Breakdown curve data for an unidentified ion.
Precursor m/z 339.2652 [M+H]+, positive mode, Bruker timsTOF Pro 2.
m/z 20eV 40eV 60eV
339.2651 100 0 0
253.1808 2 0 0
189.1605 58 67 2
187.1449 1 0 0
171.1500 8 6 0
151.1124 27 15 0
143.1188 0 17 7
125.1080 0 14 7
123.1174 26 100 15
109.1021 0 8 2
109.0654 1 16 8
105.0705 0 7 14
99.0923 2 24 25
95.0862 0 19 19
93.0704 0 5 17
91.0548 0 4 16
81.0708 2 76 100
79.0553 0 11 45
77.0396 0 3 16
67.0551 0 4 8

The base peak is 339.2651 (C19H35N2O3+) when the collision energy is low and 81.0708 (C6H9+) when it is high.
Major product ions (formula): 189.1605 C9H21N2O2+, 151.1124 C10H15O+, 143.1188 C7H15N2O+, 125.1080 C7H13N2+, 123.1174 C9H15+, 109.0654 C7H9O+, 105.0705 C8H9+, 99.0923 C5H11N2+. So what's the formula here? C19H34N2O3. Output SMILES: C(=C(C)C)C1C(C(=O)N2CCN(CC(O)COCC)CC2)C1(C)C.
